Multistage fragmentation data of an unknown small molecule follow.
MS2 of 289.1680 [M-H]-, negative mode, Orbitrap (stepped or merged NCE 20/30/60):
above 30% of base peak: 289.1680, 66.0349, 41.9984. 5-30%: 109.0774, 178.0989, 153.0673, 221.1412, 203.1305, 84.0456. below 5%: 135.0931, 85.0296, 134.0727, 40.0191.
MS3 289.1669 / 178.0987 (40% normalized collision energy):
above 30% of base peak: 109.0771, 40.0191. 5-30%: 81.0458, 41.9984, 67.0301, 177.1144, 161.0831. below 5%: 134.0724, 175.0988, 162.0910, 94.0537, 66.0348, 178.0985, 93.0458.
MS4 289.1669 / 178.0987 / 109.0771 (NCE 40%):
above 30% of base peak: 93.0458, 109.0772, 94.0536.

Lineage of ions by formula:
C15H21N4O2-, minus C6H9NO gives C9H12N3O-, minus C3H3NO gives C6H9N2-
formula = C15H22N4O2
smiles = CC(C)c1cc(C(=O)N2CCN(C(=O)C3CC3)CC2)n[nH]1
